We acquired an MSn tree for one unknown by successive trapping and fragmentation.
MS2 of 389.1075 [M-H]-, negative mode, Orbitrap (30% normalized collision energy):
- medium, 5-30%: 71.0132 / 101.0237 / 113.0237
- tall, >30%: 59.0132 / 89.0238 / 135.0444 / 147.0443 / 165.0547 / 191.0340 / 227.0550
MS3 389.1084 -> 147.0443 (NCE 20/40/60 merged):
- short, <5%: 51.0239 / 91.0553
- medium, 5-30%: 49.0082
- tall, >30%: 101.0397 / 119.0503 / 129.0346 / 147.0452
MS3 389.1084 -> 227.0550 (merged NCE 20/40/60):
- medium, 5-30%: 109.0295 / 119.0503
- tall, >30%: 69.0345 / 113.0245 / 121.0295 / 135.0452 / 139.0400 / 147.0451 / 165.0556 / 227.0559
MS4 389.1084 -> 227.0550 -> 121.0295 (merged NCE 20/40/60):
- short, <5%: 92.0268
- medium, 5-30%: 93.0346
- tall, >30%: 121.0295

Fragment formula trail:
C16H21O11- -(C7H14O9)-> C9H7O2-
C16H21O11- -(C6H10O5)-> C10H11O6- -(C3H6O4)-> C7H5O2-
- What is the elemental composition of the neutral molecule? C16H22O11
- Identify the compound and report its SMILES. O=C(O)C1=COC(OC2OC(CO)C(O)C(O)C2O)C2C1C=CC2(O)CO
- Compound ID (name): Monotropein
